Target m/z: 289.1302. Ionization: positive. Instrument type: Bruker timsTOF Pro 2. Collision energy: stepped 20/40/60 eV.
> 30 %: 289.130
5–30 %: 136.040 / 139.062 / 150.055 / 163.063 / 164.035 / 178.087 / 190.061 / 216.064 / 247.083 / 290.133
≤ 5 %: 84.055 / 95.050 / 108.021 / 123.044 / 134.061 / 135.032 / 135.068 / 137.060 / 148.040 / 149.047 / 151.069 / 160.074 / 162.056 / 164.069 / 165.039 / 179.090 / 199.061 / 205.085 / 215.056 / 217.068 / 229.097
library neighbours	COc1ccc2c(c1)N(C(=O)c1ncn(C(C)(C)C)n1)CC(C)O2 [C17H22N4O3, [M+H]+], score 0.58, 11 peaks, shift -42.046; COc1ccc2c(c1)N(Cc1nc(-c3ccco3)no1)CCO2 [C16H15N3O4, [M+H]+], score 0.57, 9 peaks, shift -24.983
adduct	[M+H]+
formula	C14H16N4O3
smiles	C(=O)(c1cnnn1C)N1CC(C)Oc2ccc(OC)cc21
